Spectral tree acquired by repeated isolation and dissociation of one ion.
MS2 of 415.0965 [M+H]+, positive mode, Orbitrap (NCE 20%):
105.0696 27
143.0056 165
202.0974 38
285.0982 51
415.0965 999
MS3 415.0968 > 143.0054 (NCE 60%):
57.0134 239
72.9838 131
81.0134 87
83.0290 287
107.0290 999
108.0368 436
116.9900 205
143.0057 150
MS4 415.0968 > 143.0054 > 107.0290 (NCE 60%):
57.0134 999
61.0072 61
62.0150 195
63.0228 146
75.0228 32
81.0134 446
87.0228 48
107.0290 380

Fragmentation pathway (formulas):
C20H17ClFN4O3+ -(C13H12N4O3)-> C7H5ClF+ -(ClH)-> C7H4F+
Question: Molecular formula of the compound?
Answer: C20H16ClFN4O3
Question: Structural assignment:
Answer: CCOc1ccc(-n2ccn3c(=O)n(Cc4c(F)cccc4Cl)nc3c2=O)cc1
